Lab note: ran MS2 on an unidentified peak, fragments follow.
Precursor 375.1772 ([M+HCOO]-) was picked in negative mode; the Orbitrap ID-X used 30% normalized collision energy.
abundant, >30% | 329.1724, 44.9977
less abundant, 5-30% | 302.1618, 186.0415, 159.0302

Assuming [M+HCOO]-, subtracting the adduct gives 375.1772 - 44.9982 = 330.1790 Da for the neutral.
The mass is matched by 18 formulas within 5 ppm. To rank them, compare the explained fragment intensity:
C16H30N2OS2 -2.9 ppm, 100%
C12H27FN2O7 -3.7 ppm, 100%
C16H22N6O2 -4.3 ppm, 100%
C13H26ClF3N4 -2.5 ppm, 97%
Result: C16H22N6O2 (-4.3 ppm, RDBE 9). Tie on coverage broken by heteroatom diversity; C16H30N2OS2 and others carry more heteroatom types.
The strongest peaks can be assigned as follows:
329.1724 C16H21N6O2-, loss of formic acid from the adduct (CH2O2)
302.1618 C15H20N5O2-, loss of C2H3NO2
186.0415 C8H4N5O-, loss of C9H19NO3
Match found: C16H22N6O2 / COCC1(C)CCN(C(=O)Nc2cnn(-c3ncccn3)c2)CC1
